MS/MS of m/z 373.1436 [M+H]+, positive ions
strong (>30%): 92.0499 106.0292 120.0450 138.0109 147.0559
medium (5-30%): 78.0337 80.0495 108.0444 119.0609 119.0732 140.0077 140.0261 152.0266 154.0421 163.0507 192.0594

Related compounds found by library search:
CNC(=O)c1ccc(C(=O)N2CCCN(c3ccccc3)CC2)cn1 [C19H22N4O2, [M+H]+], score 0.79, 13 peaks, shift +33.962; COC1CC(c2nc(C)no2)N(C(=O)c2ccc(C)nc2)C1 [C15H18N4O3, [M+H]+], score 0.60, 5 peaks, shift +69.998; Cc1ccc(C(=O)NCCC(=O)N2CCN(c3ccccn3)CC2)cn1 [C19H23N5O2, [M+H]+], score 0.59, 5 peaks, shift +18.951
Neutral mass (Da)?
372.1353
Formula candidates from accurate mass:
C19H21ClN4O2 (+2.7 ppm), C17H25FN2O2S2 (+5.8 ppm), C14H23F3N2O4S (+8.8 ppm), C12H26FN4O4PS (-8.9 ppm); 105 CHNOPSFCl formulas within 10 ppm
Elemental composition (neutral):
C19H21ClN4O2
Seeing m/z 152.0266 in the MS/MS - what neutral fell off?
C11H15N3O2
Compound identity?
5-[4-(2-chlorophenyl)-1,4-diazepane-1-carbonyl]-N-methylpyridine-2-carboxamide
Compound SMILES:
CNC(=O)c1ccc(C(=O)N2CCCN(c3ccccc3Cl)CC2)cn1
Instrument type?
Bruker timsTOF Pro 2
Energy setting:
60 eV
CCS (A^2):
188.4
